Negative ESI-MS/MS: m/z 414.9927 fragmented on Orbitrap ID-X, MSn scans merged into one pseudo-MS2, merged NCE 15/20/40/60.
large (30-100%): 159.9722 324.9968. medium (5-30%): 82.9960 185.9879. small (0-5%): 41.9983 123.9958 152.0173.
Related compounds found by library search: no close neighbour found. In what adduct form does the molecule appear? [M+HCOO]-. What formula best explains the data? C15H12Cl2N2O3S. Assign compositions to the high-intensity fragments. 324.9968 C14H11Cl2N2OS-; 159.9722 C6H4Cl2N-; 82.9960 C4H3S-. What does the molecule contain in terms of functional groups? amide; carbamate; benzene ring; thiophene; aryl chloride. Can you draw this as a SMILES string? O=C(NCC1CN(c2ccc(Cl)c(Cl)c2)C(=O)O1)c1cccs1.
